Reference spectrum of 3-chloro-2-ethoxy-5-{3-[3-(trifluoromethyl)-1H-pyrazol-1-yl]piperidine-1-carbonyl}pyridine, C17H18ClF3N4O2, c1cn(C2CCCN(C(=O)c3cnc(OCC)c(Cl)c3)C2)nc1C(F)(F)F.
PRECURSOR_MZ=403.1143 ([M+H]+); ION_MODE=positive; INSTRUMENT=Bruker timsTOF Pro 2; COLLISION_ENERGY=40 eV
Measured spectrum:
strong (>30%): 155.9853 184.0164
medium (5-30%): 127.9903
Collision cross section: 190.6
